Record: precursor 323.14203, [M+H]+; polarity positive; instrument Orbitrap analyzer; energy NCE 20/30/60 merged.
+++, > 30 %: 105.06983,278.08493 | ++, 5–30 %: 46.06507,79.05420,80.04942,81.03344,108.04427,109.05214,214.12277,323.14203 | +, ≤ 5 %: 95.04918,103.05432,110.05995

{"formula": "C16H22N2O3S", "fragments": "278.08493 C14H16NO3S+, 105.06983 C8H9+, 46.06507 C2H8N+", "smiles": "CN(C)C(CNS(=O)(=O)CCc1ccccc1)c1ccco1"}
